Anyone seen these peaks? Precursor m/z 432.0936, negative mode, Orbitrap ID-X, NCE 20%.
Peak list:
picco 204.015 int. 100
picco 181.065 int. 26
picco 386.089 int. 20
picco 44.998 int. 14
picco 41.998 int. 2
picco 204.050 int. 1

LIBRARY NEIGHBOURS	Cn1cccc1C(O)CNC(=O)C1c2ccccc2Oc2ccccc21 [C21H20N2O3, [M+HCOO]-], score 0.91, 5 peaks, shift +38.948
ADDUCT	[M+HCOO]-
NEUTRAL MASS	387.0963
CANDIDATE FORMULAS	C17H17ClF3N3O2 (-1.9 ppm), C20H21NO3S2 (-2.3 ppm), C12H15ClFN9O3 (-4.2 ppm); 75 CHNOPSFCl formulas within 5 ppm
FORMULA	C20H21NO3S2
SMILES	O=C(NCC1(O)CSCCSC1)C1c2ccccc2Oc2ccccc21
